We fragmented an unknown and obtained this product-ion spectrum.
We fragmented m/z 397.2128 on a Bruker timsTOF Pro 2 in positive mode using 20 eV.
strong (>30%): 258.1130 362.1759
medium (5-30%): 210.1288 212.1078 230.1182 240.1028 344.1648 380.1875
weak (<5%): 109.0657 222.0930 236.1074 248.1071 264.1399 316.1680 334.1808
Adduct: [M+NH4]+
Formula: C23H25NO4
Smiles: O=C(Nc1cccc(COCCc2ccccc2)c1)C1CC2(C1)CC2C(=O)O
